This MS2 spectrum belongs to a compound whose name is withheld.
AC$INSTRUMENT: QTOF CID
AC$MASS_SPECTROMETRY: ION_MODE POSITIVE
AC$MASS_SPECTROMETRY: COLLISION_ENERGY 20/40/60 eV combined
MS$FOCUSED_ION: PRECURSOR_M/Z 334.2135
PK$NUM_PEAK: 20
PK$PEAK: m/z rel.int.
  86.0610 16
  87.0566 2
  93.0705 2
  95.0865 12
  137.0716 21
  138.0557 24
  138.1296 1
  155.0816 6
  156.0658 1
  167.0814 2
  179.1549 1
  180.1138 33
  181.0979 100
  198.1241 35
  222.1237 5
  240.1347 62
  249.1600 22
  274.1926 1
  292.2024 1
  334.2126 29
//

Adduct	[M+H]+
Formula	C18H27N3O3
Smiles	o1nc(C(=O)N2CCN(C(C)=O)C3(CCCCC3)C2)cc1C(C)C
